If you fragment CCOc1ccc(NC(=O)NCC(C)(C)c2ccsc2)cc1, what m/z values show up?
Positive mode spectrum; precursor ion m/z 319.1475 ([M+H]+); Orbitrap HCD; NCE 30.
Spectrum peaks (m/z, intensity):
masses = [97.010, 138.091, 139.057, 156.084, 162.974, 180.984, 181.097, 319.148]
heights = [16, 13, 100, 11, 2, 3, 12, 2]
ann = ["", "C8H12NO+", "C8H11S+", "C8H14NS+", "", "", "C9H13N2O2+", "C17H23N2O2S+"]
